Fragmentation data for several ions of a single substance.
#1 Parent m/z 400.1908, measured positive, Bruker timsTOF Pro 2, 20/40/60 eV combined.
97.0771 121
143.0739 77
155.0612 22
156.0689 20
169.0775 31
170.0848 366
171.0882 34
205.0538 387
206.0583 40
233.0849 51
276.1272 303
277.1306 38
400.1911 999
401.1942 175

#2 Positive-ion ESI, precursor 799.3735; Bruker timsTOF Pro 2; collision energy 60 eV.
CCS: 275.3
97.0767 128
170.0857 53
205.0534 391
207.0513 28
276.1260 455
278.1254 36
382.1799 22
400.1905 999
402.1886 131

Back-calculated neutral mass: 399.1835 from 400.1908 as [M+H]+, 399.1831 from 799.3735 as [2M+H]+.
{"formula": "C21H26ClN5O", "fragments": "from the [M+H]+ precursor, 276.1272 C15H19ClN3+; 233.0849 C13H14ClN2+; 205.0538 C11H10ClN2+; 97.0771 C5H9N2+", "smiles": "N#CCCCC(N)C(=O)N1Cc2cnn(-c3ccccc3Cl)c2CC(C)(C)C1", "name": "5-amino-6-[1-(2-chlorophenyl)-7,7-dimethyl-1H,4H,5H,6H,7H,8H-pyrazolo[4,3-c]azepin-5-yl]-6-oxohexanenitrile"}
